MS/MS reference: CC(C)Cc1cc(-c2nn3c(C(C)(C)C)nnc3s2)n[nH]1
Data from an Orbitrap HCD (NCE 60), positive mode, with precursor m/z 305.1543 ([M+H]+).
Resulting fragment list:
57.0698/280, 66.0338/80, 84.0807/158, 84.9855/74, 87.0011/47, 121.0509/634, 122.0587/324, 141.0356/57, 143.0638/54, 153.0230/55, 163.0979/251, 164.1058/67, 165.1137/88, 167.0639/999, 190.1089/57, 193.0293/70, 206.0373/52, 249.0920/217, 305.1549/113
